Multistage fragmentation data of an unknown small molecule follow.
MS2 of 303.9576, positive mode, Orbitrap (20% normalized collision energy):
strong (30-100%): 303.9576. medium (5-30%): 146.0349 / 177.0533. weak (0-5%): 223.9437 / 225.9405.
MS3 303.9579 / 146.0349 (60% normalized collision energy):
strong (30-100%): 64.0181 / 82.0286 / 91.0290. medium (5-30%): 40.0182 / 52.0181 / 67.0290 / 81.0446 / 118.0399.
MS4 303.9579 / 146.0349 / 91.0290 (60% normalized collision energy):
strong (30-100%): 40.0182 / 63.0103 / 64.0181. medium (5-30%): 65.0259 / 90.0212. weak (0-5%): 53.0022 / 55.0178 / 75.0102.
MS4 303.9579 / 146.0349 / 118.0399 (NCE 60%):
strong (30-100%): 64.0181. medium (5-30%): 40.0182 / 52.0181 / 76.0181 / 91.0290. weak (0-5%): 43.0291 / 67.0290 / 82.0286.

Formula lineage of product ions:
C8H7IN3O2+, minus CH3IO gives C7H4N3O+, minus C2HNO gives C5H3N2+
C8H7IN3O2+, minus CH3IO gives C7H4N3O+, minus CO gives C6H4N3+
ADDUCT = [M+H]+
FORMULA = C8H6IN3O2
SMILES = COC(=O)c1cnc2n[nH]c(I)c2c1
NAME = METHYL 3-IODO-1H-PYRAZOLO[3,4-B]PYRIDINE-5-CARBOXYLATE
